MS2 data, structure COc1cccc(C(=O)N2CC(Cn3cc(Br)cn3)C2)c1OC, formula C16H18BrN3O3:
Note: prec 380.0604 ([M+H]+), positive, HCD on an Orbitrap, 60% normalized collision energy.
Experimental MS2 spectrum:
79.0540:4[C6H7+] 95.0490:5[C6H7O+] 121.0283:7[C7H5O2+] 122.0361:38[C7H6O2+] 146.9552:4[C3H4BrN2+] 150.0311:10[C8H6O3+] 158.9552:10[C4H4BrN2+] 165.0546:100[C9H9O3+] 168.0417:5 198.9866:6[C7H8BrN2+] 216.0133:5[C7H11BrN3+] 216.9973:17
